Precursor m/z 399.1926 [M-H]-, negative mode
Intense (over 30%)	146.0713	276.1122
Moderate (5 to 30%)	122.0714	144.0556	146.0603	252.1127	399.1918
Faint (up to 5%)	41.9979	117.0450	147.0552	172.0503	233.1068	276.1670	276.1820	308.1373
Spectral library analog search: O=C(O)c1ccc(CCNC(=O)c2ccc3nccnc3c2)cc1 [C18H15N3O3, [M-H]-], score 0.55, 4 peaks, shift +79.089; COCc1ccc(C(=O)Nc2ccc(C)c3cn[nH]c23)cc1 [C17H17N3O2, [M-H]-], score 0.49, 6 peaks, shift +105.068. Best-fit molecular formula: C23H24N6O. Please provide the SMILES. c1cccc2nc(CNC(=O)C(Cc3ccccc3)Nc3nc(C)cc(C)n3)[nH]c12. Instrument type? Orbitrap ID-X. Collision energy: NCE 30.
